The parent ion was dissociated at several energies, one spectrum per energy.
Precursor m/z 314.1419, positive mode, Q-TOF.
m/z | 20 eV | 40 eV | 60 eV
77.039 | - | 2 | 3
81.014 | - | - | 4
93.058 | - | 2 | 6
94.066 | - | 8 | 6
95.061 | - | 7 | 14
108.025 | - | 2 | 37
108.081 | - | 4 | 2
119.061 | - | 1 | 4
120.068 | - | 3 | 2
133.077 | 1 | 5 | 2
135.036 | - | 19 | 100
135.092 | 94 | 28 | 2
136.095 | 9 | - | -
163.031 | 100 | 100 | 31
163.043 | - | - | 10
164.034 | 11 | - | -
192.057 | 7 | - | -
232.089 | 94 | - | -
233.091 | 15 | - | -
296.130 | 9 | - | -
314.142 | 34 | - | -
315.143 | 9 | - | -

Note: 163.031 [C8H4FN2O+] is the top peak at low CE, replaced by 135.036 [C7H4FN2+] once the energy is high.
{"adduct": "[M+H]+", "formula": "C16H16FN5O", "smiles": "Cn1cc(C2CCCN2C(=O)c2cc(F)cc3[nH]cnc23)cn1"}
